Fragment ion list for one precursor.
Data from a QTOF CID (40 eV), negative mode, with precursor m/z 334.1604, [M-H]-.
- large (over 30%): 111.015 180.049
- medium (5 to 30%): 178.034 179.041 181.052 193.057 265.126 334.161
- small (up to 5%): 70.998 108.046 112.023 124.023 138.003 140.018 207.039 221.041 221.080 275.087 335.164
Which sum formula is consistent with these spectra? C17H25N3O2S
Structure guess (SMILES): Cc1cc(NC(=O)C2CC2)sc1C(=O)NCC(C1CC1)N(C)C
